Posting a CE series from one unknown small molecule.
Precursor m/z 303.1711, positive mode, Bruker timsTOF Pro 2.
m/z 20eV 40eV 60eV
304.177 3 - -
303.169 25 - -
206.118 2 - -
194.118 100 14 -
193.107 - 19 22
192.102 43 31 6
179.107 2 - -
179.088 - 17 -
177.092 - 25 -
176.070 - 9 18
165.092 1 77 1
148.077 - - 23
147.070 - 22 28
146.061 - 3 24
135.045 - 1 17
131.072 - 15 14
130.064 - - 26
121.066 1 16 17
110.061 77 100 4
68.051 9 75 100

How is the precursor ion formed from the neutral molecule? [M+H-NH3]+. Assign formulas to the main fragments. 148.077 C9H10NO+; 147.070 C9H9NO+; 146.061 C9H8NO+; 110.061 C6H8NO+; 68.051 C4H6N+. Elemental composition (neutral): C17H25N3O3. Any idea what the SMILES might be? CC(C)C(=O)Nc1ccc(CNC(=O)N2CCCC2CO)cc1.
